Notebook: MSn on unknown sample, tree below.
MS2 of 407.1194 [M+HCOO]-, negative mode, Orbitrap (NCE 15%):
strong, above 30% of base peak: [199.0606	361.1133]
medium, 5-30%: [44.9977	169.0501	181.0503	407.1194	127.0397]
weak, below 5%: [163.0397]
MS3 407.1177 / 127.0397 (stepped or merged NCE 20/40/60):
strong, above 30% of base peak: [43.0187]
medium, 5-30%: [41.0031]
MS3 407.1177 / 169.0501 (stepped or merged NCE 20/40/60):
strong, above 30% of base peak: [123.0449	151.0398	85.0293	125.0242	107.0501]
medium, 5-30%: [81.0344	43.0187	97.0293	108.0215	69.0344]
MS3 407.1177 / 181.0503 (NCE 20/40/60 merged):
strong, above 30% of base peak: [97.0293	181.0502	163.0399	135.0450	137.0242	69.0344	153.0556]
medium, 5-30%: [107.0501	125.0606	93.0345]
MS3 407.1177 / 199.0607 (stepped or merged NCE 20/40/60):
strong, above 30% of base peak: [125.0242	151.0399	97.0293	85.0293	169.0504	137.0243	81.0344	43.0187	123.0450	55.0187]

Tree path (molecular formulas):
C16H23O12-, minus C10H16O9 gives C6H7O3-
C16H23O12-, minus C8H14O8 gives C8H9O4-
C16H23O12-, minus C7H14O8 gives C9H9O4-
C16H23O12-, minus C7H12O7 gives C9H11O5-
1. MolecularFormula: C15H22O10
2. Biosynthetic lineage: Terpenoids / Monoterpenoids / Iridoids monoterpenoids
3. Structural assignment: OCC1OC(OC2OC=CC3C(O)C4OC4(CO)C23)C(O)C(O)C1O
4. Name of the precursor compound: Catalpol
